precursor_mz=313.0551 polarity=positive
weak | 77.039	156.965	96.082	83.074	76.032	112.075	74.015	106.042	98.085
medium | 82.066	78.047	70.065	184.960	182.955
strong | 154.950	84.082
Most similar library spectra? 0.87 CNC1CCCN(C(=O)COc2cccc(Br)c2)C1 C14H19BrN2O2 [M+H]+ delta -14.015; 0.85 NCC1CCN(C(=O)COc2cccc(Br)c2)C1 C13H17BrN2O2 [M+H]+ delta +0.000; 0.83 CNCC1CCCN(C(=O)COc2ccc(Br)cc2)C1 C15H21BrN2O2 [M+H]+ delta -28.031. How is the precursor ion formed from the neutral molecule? [M+H]+. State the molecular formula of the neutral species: C13H17BrN2O2. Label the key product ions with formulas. 184.960 C7H6BrO+, 156.965 C6H6Br+, 154.950 C6H4Br+, 84.082 C5H10N+, 82.066 C5H8N+, 78.047 C6H6+, 77.039 C6H5+, 70.065 C4H8N+. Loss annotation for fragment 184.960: C6H12N2O. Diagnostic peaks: 77.039 = phenyl, 70.065 = pyrrolinium (proline/pyrrolidine immonium). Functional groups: amide, primary amine, benzene ring, pyrrolidine, aryl bromide. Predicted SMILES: O=C(COc1cccc(Br)c1)N1CCCC1CN. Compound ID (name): 1-[2-(aminomethyl)pyrrolidin-1-yl]-2-(3-bromophenoxy)ethan-1-one. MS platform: Bruker timsTOF Pro 2. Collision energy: 60 eV. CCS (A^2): 162.1.
